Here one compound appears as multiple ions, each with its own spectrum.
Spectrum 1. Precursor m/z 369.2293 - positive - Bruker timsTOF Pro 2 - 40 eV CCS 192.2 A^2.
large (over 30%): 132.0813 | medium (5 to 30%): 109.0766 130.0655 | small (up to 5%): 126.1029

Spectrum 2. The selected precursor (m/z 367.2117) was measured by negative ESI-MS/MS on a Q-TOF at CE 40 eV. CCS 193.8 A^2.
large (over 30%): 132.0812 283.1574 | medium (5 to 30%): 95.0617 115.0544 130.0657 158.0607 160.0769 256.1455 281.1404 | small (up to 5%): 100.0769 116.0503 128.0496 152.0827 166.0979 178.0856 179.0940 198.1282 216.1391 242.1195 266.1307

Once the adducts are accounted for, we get 368.2220 from 369.2293 as [M+H]+; 368.2190 from 367.2117 as [M-H]-.
{"formula": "C21H28N4O2", "fragments": "from the [M-H]- precursor, 283.1574 C16H19N4O-; 256.1455 C15H18N3O-; 132.0812 C9H10N-; 130.0657 C9H8N-; 95.0617 C5H7N2-", "smiles": "Cc1cc(CNC(=O)C2Cc3ccccc3CN2C(=O)CC(C)C)n(C)n1"}
